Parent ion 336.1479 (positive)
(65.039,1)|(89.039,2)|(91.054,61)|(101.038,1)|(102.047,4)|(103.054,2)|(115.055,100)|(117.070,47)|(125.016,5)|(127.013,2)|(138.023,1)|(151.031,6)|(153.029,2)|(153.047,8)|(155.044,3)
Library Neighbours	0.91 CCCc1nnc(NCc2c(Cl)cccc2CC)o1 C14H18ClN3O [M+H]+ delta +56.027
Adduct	[M+H]+
Candidate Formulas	C8H24ClFN7O2P (+1.4 ppm), C17H22ClN3O2 (+1.7 ppm), C9H19FN9O2P (+6.8 ppm), C18H17N5O2 (+7.2 ppm), C13H26N3O3PS (-7.8 ppm); 49 CHNOPSFCl formulas within 10 ppm
Formula	C17H22ClN3O2
Precursor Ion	C17H23ClN3O2+
Fragments	117.070 C9H9+; 115.055 C9H7+; 91.054 C7H7+
Smiles	CCc1cccc(Cl)c1CN1CC(C)OC(c2nnc(C)o2)C1
Name	(2R,6R)-4-[(2-chloro-6-ethylphenyl)methyl]-2-methyl-6-(5-methyl-1,3,4-oxadiazol-2-yl)morpholine
Instrument	Bruker timsTOF Pro 2
Collision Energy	60 eV
Ccs	181.2
